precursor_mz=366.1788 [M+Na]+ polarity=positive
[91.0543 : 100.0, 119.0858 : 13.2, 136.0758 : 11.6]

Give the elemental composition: C19H25N3O3
Annotate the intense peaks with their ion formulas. 136.0758 C8H10NO+; 91.0543 C7H7+
Q: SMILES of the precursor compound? COc1ccccc1N1CCN(C(=O)c2nc(C(C)C)oc2C)CC1
Identify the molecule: 1-(2-METHOXYPHENYL)-4-[5-METHYL-2-(PROPAN-2-YL)-1,3-OXAZOLE-4-CARBONYL]PIPERAZINE
Which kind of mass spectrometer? Orbitrap ID-X
Energy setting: NCE 60%
